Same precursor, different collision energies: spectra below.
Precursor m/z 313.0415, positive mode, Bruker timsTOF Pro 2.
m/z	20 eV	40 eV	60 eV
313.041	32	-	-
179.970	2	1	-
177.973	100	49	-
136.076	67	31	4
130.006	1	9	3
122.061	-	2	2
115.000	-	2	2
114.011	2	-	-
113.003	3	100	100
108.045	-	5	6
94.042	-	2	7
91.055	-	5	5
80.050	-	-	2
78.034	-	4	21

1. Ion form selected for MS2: [M+H]+
2. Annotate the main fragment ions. 177.973 C5H5ClNO2S+; 136.076 C8H10NO+; 78.034 C5H4N+
3. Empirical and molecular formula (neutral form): C13H13ClN2O3S
4. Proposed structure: c1cc(N(CC)S(=O)(=O)c2cncc(Cl)c2)ccc1O
